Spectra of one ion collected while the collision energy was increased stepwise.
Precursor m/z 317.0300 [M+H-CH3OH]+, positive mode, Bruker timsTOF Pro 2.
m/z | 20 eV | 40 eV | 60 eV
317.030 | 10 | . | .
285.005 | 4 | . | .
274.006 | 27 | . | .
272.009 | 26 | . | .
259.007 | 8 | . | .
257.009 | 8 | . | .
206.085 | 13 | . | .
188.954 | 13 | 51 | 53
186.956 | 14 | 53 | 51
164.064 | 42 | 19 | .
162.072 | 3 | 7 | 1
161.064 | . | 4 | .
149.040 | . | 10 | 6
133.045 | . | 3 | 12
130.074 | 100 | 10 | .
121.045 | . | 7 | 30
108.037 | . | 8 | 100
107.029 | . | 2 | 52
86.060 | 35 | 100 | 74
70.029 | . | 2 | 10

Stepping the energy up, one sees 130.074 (C5H10N2O2+) lose its lead to 108.037 (C7H5F+).
fragments	272.009 C11H12BrFNO+; 206.085 C11H11FN2O+; 186.956 C7H5BrF+; 130.074 C5H10N2O2+; 108.037 C7H5F+; 107.029 C7H4F+; 86.060 C4H8NO+; 70.029 C3H4NO+
formula	C13H18BrFN2O3
smiles	COC(CN(CC(N)=O)Cc1cc(Br)ccc1F)OC
